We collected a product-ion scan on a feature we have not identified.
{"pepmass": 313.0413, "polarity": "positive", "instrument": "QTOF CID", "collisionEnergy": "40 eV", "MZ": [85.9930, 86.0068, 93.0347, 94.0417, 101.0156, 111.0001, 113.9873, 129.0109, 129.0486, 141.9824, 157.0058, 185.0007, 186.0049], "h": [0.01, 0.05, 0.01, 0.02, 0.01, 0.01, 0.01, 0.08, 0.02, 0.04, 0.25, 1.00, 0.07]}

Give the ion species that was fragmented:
[M+H]+
Neutral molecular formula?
C13H13ClN2O3S
Which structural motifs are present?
amide; phenol; methoxy; benzene ring; thiazole; aryl chloride
Putative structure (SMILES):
COc1cc(C(=O)N(C)Cc2nccs2)cc(Cl)c1O
What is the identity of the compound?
3-chloro-4-hydroxy-5-methoxy-N-methyl-N-[(1,3-thiazol-2-yl)methyl]benzamide
